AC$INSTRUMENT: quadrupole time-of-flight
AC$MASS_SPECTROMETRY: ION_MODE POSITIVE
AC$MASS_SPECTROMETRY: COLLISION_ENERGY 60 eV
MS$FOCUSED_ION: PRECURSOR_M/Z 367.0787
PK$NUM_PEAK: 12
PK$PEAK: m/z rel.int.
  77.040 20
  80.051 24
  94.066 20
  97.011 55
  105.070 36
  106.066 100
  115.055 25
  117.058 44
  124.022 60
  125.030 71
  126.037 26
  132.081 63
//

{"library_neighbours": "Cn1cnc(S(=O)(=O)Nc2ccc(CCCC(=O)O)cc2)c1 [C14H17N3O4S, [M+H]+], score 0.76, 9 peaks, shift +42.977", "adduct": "[M+H]+", "formula": "C16H18N2O4S2", "fragments": "132.081 C9H10N+, 125.030 C6H7NS+, 124.022 C6H6NS+, 117.058 C8H7N+, 106.066 C7H8N+", "smiles": "O=S(=O)(Nc1ccc(CC(C)C(=O)O)cc1)c1cnc(C2CC2)s1"}
